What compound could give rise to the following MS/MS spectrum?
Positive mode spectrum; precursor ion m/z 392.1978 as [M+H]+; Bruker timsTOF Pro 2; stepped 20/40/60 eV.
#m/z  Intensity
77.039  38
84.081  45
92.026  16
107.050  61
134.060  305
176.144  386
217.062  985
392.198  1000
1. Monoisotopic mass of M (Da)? 391.1896
2. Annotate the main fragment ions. 217.062 C11H9N2O3+; 176.144 C12H18N+; 107.050 C7H7O+; 84.081 C5H10N+; 77.039 C6H5+
3. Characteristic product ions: 84.081 = tetrahydropyridinium (piperidine type); 77.039 = phenyl
4. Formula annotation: C23H25N3O3
5. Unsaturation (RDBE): 13
6. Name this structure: 1-(4-methoxyphenyl)-3-[4-(2-methylphenyl)piperidine-1-carbonyl]-1H-pyrazol-4-ol
7. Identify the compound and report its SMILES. COc1ccc(-n2cc(O)c(C(=O)N3CCC(c4ccccc4C)CC3)n2)cc1
